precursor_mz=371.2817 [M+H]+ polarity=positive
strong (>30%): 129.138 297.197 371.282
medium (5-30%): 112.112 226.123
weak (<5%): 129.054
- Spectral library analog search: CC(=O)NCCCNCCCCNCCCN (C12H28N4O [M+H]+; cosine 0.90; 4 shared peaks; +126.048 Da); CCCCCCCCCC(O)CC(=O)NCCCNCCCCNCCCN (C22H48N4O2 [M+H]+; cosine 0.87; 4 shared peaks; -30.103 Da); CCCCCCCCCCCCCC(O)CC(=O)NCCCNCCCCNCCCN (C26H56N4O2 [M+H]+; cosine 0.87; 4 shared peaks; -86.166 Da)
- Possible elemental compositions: C20H39N2O2P (-1.3 ppm), C14H36ClFN8 (+2.4 ppm), C22H34N4O (+3.1 ppm), C12H32F2N10O (+4.2 ppm); 9 CHNOPSFCl formulas within 5 ppm
- What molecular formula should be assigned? C22H34N4O
- Annotate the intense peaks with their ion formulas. 297.197 C19H25N2O+, 129.138 C7H17N2+, 112.112 C7H14N+
- Based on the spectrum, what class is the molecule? Benzenoids / Naphthalenes
- Annotation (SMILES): C(=O)(Cc1cccc2ccccc12)NCCCNCCCCNCCCN
- Proposed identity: Naspm
- MS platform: Orbitrap ID-X
- Collision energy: 20% (normalized)
